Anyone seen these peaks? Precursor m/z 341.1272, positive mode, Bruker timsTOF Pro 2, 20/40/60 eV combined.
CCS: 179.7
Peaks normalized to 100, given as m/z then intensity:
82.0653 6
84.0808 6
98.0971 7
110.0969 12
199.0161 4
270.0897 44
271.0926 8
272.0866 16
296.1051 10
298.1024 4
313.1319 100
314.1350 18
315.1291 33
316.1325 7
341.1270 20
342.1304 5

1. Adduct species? [M+H]+
2. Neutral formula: C16H21ClN2O4
3. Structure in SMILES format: CC(C)C1C(=O)NCCN1CCOc1ccc(C(=O)O)cc1Cl
